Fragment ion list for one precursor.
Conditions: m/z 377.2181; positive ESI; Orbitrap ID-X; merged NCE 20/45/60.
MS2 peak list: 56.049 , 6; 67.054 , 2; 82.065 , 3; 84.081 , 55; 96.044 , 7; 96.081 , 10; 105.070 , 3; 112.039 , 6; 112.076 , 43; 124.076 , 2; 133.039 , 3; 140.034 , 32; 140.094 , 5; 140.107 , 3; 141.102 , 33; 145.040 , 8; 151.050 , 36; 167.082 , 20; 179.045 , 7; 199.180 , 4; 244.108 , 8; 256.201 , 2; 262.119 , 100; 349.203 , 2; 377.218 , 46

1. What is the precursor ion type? [M+H]+
2. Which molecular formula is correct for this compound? C19H28N4O4
3. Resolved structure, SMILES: CC1CN(CC2CCCN2C(=O)CNC(=O)c2ncccc2O)CC(C)O1
